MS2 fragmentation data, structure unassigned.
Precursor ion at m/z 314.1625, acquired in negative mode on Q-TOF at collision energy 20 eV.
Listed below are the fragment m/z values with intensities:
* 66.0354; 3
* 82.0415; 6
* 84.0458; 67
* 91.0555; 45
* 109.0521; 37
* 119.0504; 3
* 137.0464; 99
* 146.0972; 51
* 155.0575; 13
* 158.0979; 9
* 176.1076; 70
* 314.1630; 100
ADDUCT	[M-H]-
NEUTRAL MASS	315.1695
PRECURSOR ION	C16H20N5O2-
FRAGMENTS	176.1076 C11H14NO-, 146.0972 C10H12N-, 137.0464 C5H5N4O-, 91.0555 C7H7-, 84.0458 C4H6NO-
FORMULA	C16H21N5O2
RDBE	9
GROUPS	urea; benzene ring; morpholine
SMILES	Cn1ncnc1CNC(=O)N1CCOC(Cc2ccccc2)C1
